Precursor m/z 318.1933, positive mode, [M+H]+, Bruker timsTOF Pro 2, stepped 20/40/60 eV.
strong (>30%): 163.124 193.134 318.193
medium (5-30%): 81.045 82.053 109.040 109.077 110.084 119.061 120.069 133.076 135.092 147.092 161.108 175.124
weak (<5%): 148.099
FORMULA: C16H23N5O2
GROUPS: amide; imidazole; pyrazole
NAME: N-[(1-ethyl-1H-imidazol-2-yl)(oxan-4-yl)methyl]-1-methyl-1H-pyrazole-4-carboxamide
SMILES: CCn1ccnc1C(NC(=O)c1cnn(C)c1)C1CCOCC1
